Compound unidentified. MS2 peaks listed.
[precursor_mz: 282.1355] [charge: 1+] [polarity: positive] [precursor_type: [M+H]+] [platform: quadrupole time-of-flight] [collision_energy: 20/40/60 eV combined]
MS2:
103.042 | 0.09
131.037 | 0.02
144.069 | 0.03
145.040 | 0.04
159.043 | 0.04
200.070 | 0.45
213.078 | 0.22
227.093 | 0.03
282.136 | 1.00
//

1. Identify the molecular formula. C15H15N5O
2. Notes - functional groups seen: nitrile; benzene ring; pyrimidine
3. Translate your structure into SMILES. CCCCc1nc2c3ccccc3n(CC#N)c(=O)n2n1
4. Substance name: 2-{2-butyl-5-oxo-5H,6H-[1,2,4]triazolo[1,5-c]quinazolin-6-yl}acetonitrile
